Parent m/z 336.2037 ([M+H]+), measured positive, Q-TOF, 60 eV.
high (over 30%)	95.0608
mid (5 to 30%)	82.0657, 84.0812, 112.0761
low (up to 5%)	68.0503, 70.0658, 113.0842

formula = C16H25N5O3
smiles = CN1CCCC(N2CC(NC(=O)COCc3ccnn3C)C2)C1=O
